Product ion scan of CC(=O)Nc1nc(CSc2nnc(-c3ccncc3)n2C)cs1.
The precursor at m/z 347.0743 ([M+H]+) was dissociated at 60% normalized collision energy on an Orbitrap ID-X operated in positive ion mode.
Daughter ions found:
Big peaks (> 30 %)	113.0167 [C4H5N2S+]
Mid-size peaks (5–30 %)	43.0178 [C2H3O+],70.9948,155.0274 [C6H7N2OS+]
Small peaks (≤ 5 %)	68.0493,69.0445,86.0057 [C3H4NS+],91.0543,96.0443,126.0374,193.0545 [C8H9N4S+]
